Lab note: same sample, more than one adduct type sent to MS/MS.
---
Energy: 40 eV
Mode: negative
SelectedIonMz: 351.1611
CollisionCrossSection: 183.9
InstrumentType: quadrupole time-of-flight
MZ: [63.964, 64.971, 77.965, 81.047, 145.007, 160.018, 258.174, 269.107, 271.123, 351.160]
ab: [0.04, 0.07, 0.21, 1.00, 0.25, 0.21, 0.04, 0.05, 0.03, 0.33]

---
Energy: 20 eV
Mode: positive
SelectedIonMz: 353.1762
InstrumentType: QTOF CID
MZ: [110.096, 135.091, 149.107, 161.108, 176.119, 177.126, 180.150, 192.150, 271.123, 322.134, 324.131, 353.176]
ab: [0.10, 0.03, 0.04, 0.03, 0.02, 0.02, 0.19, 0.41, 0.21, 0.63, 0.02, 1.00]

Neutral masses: 352.1684 from 351.1611 as [M-H]-, 352.1689 from 353.1762 as [M+H]+.
FORMULA: C15H24N6O2S
FRAGMENTS: from the [M-H]- precursor, 160.018 C4H6N3O2S-, 145.007 C4H5N2O2S-, 81.047 C4H5N2-, 77.965 NO2S-, 64.971 HO2S-
SMILES: CN1CCCC(CNS(=O)(=O)c2cnn(C)c2)C1c1ccnn1C
